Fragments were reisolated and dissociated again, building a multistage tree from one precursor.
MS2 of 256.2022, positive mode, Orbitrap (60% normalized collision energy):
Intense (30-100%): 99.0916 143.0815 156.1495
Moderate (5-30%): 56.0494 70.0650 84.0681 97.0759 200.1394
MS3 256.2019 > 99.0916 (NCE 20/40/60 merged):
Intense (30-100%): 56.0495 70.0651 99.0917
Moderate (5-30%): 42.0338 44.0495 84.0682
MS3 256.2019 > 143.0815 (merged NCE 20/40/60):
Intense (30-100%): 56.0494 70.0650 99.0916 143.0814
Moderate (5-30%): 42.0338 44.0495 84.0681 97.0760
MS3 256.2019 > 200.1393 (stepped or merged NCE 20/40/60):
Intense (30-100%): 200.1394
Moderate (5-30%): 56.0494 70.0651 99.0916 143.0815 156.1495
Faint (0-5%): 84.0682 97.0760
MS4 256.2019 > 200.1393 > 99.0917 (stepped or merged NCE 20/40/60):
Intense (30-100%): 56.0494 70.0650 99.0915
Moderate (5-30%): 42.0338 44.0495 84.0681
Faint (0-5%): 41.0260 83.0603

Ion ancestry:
C13H26N3O2+ -(C8H15NO2)-> C5H11N2+
C13H26N3O2+ -(C7H15N)-> C6H11N2O2+
C13H26N3O2+ -(C4H8)-> C9H18N3O2+ -(C4H7NO2)-> C5H11N2+
Adduct	[M+H]+
Formula	C13H25N3O2
Smiles	CC(C)(C)OC(=O)N1CCN(CC2CNC2)CC1
